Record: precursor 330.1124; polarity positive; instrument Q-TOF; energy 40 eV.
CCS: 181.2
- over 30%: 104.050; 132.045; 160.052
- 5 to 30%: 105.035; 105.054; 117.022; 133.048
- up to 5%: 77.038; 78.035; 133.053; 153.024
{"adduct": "[M+H]+", "candidate_formulas": "C21H15NO3 (-0.2 ppm), C12H25FNO2PS2 (+0.9 ppm), C16H16ClN5O (+2.4 ppm), C11H24NO6PS (-3.3 ppm), C16H24ClNS2 (+3.8 ppm); 62 CHNOPSFCl formulas within 10 ppm", "formula": "C16H16ClN5O", "precursor_ion": "C16H17ClN5O+", "diagnostic_ions": "105.035 = benzoyl; 77.038 = phenyl", "smiles": "c1(Cl)ccc(NCC)c(NC(=O)c2ccc3c(c2)nnn3C)c1"}
